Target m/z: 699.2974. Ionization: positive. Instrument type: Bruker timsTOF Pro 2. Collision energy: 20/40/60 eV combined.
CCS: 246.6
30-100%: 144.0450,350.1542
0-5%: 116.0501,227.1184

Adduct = [2M+H]+
Formula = C17H23N3O3S
Precursor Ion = C34H47N6O6S2+
Fragments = 144.0450 C9H6NO+
Smiles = CCN(C1CCN(C(=O)c2ccc3cc[nH]c3c2)CC1)S(C)(=O)=O
